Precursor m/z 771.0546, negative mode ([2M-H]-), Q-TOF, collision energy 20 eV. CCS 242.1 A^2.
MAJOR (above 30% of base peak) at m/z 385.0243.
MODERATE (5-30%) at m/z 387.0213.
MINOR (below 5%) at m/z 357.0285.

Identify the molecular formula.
C13H14ClF3N2O4S
